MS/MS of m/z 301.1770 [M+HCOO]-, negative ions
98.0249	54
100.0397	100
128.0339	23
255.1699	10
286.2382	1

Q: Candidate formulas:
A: C13H24N2O3 (+0.4 ppm), C11H21FN6 (-9.3 ppm), C11H23F3N2O (+10.0 ppm)
Q: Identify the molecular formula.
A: C13H24N2O3
Q: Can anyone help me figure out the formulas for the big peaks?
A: 255.1699 C13H23N2O3-, 128.0339 C5H6NO3-, 100.0397 C4H6NO2-, 98.0249 C4H4NO2-
Q: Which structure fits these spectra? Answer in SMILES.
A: C1CCCC(CNC(=O)NC2COCC2O)CC1
Q: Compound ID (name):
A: rac-1-(cycloheptylmethyl)-3-[(3R,4S)-4-hydroxyoxolan-3-yl]urea
Q: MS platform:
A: Bruker timsTOF Pro 2
Q: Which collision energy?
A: 40 eV
Q: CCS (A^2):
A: 175.3
